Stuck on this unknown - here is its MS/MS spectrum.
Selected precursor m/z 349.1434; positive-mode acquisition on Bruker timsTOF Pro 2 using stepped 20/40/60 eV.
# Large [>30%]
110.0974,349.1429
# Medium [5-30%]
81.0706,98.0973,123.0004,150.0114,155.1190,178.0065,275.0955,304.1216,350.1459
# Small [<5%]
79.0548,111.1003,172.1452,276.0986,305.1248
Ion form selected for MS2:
[M+H]+
Based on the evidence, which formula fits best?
C17H21ClN4O2
Annotated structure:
CC1C(NC(=O)c2cc3cc(Cl)ccc3[nH]2)CCCN1CC(N)=O
